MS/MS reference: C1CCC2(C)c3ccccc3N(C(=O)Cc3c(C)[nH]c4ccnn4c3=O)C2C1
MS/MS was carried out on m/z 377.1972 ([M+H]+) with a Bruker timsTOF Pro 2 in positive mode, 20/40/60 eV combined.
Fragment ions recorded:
# MAJOR (above 30% of base peak)
162.067 / 188.144 / 190.062
# MODERATE (5-30%)
134.061 / 106.066 / 377.198
# MINOR (below 5%)
79.055 / 120.082 / 77.039
CCS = 191.4
